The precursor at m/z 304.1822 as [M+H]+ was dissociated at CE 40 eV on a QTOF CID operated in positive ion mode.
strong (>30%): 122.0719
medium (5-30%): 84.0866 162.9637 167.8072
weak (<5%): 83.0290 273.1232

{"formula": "C17H22FN3O", "smiles": "Cn1cncc1CNCC1(c2ccc(F)cc2)CCOCC1"}
